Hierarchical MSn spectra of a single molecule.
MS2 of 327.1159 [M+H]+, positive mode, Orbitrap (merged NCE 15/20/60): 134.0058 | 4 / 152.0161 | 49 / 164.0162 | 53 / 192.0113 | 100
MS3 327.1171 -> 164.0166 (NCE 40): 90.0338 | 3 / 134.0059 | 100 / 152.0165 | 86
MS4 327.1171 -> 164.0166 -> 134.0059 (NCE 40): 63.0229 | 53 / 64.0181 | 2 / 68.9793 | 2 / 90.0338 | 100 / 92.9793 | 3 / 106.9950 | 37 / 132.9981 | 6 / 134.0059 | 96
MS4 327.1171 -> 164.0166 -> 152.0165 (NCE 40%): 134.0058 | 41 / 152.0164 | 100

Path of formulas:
C18H19N2O2S+ -(C10H13NO)-> C8H6NOS+ -(CH2O)-> C7H4NS+
C18H19N2O2S+ -(C10H13NO)-> C8H6NOS+ -(C)-> C7H6NOS+
1. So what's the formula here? C18H18N2O2S
2. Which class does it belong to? Organoheterocyclic compounds > Thienopyridines
3. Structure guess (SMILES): c12ccsc1ccn(CC(=O)Nc1cccc(C(C)C)c1)c2=O
4. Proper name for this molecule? 2-{4-OXO-4H,5H-THIENO[3,2-C]PYRIDIN-5-YL}-N-[3-(PROPAN-2-YL)PHENYL]ACETAMIDE
